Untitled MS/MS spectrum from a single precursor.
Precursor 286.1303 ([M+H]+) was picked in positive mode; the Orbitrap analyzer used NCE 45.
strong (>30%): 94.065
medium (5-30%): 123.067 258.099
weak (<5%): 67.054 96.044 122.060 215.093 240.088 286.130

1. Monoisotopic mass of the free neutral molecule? 285.1226
2. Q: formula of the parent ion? C14H16N5O2+
3. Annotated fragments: 258.099 C12H12N5O2+; 122.060 C7H8NO+; 94.065 C6H8N+
4. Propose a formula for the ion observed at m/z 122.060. C7H8NO+
5. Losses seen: C2H4 (ethylene) to 258.099
6. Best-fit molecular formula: C14H15N5O2
7. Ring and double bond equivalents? 10
8. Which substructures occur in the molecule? pyridine; pyrazole; pyrimidine
9. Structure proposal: c1(=O)cc(Cn2cnc3cnn(CC)c3c2=O)ccn1C
